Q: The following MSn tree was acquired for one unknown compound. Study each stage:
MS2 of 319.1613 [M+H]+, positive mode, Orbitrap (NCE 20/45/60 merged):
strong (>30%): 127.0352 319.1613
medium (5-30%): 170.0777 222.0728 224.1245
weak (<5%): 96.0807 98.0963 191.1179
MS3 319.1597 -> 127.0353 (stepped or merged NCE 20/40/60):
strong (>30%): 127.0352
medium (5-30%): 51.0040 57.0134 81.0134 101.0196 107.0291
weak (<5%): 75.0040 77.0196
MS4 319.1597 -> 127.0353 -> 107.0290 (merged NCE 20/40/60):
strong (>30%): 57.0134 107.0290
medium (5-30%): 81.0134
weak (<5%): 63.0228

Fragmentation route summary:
C18H21F2N2O+ -(C11H16N2O)-> C7H5F2+ -(FH)-> C7H4F+
1. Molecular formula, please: C18H20F2N2O
2. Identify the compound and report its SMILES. Fc1cccc(F)c1CN1CCCC(COc2ccncc2)C1
